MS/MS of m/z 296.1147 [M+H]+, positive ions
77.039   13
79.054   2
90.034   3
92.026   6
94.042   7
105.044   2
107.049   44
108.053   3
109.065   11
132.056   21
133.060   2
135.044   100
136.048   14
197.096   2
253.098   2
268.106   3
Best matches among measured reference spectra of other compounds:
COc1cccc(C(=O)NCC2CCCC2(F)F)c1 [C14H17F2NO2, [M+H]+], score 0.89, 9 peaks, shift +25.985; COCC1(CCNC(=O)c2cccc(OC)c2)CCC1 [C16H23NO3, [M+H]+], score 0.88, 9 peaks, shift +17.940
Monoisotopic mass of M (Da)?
295.1069
Which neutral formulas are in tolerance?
C15H13N5O2 (+1.7 ppm), C7H17F4N5OS (-5.3 ppm), C12H19F2NO3S (+7.0 ppm); 29 CHNOPSFCl formulas within 10 ppm
Give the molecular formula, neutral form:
C15H13N5O2
What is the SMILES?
COc1cccc(C(=O)Nc2ccc(-c3nnn[nH]3)cc2)c1
Instrument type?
Bruker timsTOF Pro 2
Which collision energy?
40 eV
CCS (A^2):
175.0
